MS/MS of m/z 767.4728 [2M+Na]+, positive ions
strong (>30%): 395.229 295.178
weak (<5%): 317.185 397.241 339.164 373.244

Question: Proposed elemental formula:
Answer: C22H32N2O3
Question: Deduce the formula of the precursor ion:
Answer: C44H64N4NaO6+
Question: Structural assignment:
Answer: Cc1ccccc1C1CCCN1C(=O)C1CCN(C(=O)OC(C)(C)C)CC1
Question: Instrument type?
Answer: Bruker timsTOF Pro 2
Question: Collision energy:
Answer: 20/40/60 eV combined
Question: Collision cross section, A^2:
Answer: 268.3
